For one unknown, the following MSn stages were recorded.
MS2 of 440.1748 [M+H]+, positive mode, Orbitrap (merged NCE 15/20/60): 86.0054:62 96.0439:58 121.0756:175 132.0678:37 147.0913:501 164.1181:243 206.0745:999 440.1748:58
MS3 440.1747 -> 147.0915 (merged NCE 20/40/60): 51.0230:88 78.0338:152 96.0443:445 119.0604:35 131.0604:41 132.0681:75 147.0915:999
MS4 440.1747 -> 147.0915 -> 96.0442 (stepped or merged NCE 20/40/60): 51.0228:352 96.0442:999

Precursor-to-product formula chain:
C22H26N5O3S+ -(C13H15N3O3S)-> C9H11N2+
1. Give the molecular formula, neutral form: C22H25N5O3S
2. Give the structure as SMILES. C(=O)(OCC)c1[nH]c2ccc(OC)cc2c1NC(=S)N1CCN(c2ccccn2)CC1
3. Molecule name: ETHYL 5-METHOXY-3-{[4-(PYRIDIN-2-YL)PIPERAZINE-1-CARBOTHIOYL]AMINO}-1H-INDOLE-2-CARBOXYLATE
